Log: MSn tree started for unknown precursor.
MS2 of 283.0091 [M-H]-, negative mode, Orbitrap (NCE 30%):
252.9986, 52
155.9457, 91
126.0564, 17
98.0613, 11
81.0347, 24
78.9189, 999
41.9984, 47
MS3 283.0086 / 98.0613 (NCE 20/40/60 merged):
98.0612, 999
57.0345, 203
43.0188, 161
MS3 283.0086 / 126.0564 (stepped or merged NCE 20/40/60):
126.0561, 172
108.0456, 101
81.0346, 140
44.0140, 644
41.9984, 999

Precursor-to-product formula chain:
C11H12BrN2O2-, minus C6H4BrNO gives C5H8NO-
C11H12BrN2O2-, minus C5H4BrN gives C6H8NO2-
Formula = C11H13BrN2O2
Smiles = c1cc(C(=O)NC2(CCO)CC2)c(Br)cn1
